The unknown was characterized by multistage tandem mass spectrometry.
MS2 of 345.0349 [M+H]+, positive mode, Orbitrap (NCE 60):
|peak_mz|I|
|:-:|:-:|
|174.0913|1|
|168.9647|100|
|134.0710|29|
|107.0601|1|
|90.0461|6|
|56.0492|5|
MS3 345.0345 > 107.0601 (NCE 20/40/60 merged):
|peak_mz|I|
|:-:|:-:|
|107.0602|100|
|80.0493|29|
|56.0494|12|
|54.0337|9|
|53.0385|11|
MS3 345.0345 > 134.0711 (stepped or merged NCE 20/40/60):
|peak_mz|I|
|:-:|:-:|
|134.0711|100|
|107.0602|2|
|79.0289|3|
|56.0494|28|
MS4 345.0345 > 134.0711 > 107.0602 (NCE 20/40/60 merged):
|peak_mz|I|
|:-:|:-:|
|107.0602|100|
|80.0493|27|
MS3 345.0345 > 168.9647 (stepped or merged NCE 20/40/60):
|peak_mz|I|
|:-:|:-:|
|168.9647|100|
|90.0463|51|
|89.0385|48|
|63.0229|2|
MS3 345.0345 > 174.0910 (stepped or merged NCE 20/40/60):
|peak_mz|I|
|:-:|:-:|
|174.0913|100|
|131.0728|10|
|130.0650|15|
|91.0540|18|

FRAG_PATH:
C15H14BrN4O+ -(C8H6BrNO)-> C7H8N3+ -(CHN)-> C6H7N2+
C15H14BrN4O+ -(C8H8N4O)-> C7H6Br+
Which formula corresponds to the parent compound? C15H13BrN4O. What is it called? N-[(4-bromophenyl)methyl]-2-methylimidazo[1,2-b]pyridazine-6-carboxamide. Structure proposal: c1cc(Br)ccc1CNC(=O)c1ccc2nc(C)cn2n1.
